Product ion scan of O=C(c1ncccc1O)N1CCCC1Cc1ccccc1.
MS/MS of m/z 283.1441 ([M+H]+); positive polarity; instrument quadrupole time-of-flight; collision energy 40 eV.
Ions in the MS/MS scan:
91.0553 [100]
94.0295 [85]
105.0707 [5]
112.0403 [8]
115.0550 [6]
117.0709 [31]
122.0243 [62]
130.0785 [6]
140.0350 [2]
143.0864 [3]
145.1022 [21]
151.0512 [10]
162.1286 [14]
CCS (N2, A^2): 160.1
